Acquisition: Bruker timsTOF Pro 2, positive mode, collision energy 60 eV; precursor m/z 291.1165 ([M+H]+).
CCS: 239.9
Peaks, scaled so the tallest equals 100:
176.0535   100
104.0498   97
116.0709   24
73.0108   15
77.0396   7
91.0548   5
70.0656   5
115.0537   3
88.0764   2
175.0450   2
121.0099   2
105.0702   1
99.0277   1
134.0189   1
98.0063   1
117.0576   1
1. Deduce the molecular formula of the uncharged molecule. C15H18N2O2S
2. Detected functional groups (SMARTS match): carboxylic acid; tertiary amine; benzene ring; thiazole
3. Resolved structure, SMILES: Cc1nc(-c2ccccc2)sc1C(C)N(C)CC(=O)O
